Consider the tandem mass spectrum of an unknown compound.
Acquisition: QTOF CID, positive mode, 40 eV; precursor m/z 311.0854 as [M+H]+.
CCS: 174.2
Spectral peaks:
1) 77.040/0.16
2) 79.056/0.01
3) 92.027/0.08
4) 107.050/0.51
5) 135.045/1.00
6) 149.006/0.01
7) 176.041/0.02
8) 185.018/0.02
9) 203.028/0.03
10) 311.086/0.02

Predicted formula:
C17H14N2O2S
Structure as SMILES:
COc1cccc(C(=O)Nc2scnc2-c2ccccc2)c1
